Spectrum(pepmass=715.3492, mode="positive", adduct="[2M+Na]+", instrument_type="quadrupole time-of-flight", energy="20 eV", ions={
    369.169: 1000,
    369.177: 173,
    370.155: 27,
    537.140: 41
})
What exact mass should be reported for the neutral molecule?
346.1805
Give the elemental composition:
C18H23FN4O2
What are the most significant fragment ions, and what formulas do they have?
369.169 C18H23FN4NaO2+
